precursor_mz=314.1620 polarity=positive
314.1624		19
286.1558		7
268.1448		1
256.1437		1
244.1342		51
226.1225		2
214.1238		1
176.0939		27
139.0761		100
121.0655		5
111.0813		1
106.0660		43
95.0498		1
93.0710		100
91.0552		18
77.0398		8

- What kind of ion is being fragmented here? [M+H]+
- Formulas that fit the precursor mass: C16H19N5O2 (+2.7 ppm), C15H23NO6 (+7.0 ppm), C10H24ClN5O4 (+9.7 ppm); 27 CHNOPSFCl formulas within 10 ppm
- State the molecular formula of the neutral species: C16H19N5O2
- Product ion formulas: 244.1342 C15H18NO2+, 176.0939 C8H10N5+, 139.0761 C8H11O2+, 121.0655 C8H9O+, 106.0660 C7H8N+, 93.0710 C7H9+, 91.0552 C7H7+, 77.0398 C6H5+
- Any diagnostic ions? 91.0552 = benzyl/tropylium; 77.0398 = phenyl
- Annotation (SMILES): O=C(Nc1ccc(Cc2nnn[nH]2)cc1)C1CC12CCOCC2
- Name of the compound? N-{4-[(1H-1,2,3,4-tetrazol-5-yl)methyl]phenyl}-6-oxaspiro[2.5]octane-1-carboxamide
- Which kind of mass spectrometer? Bruker timsTOF Pro 2
- CE: 20 eV
- Collision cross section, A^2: 182.2
